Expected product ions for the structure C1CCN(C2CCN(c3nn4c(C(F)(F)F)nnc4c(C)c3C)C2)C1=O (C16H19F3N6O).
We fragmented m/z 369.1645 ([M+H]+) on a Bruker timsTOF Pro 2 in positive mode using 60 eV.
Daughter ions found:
<pre>
86.061/100 = C4H8NO+
90.015/33
94.066/36 = C6H8N+
96.081/49 = C6H10N+
124.076/76 = C7H10NO+
169.058/81
170.054/42
190.060/42
197.064/68 = C8H7F2N4+
217.071/45 = C8H8F3N4+
224.075/81 = C9H8F2N5+
244.081/81 = C9H9F3N5+
</pre>
